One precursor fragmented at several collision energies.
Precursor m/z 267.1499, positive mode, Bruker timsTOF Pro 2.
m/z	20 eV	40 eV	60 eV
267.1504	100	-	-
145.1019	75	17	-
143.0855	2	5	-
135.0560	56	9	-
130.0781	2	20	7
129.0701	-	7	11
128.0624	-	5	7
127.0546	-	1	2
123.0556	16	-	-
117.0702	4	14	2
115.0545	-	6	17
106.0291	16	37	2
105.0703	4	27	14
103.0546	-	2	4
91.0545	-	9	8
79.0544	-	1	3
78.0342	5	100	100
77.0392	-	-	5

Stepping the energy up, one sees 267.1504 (C17H19N2O+) lose its lead to 78.0342 (C5H4N+).
Identify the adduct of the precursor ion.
[M+H]+
Key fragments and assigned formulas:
145.1019 C11H13+; 135.0560 C7H7N2O+; 130.0781 C10H10+; 129.0701 C10H9+; 123.0556 C6H7N2O+; 117.0702 C9H9+; 115.0545 C9H7+; 106.0291 C6H4NO+
Which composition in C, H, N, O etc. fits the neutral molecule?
C17H18N2O
Q: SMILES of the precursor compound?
Cc1ccccc1C1CCN(C(=O)c2ccccn2)C1
Compound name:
2-[3-(2-methylphenyl)pyrrolidine-1-carbonyl]pyridine
